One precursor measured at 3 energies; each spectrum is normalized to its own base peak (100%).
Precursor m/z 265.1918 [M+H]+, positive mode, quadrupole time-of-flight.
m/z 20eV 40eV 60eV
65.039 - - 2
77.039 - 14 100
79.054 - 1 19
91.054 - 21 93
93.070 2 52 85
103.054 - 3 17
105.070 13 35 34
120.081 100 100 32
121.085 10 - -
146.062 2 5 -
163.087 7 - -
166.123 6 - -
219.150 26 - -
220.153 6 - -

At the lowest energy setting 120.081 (C8H10N+) is the base peak; at the highest, 77.039 (C6H5+) is.
1. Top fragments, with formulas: 219.150 C13H19N2O+; 120.081 C8H10N+; 105.070 C8H9+; 103.054 C8H7+; 93.070 C7H9+; 91.054 C7H7+; 79.054 C6H7+; 77.039 C6H5+
2. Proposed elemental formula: C15H24N2O2
3. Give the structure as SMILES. c1cccc(COCC)c1CNC(=O)NC(C)CC
